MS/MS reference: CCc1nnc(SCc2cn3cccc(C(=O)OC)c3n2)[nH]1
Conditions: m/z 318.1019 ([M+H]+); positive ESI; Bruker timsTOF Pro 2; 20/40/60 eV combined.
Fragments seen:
Strong: [130.0532,189.0667,221.0389,318.1027]
Medium: [129.0446,158.0485,163.0507,189.0126]
CCS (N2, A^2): 168.7
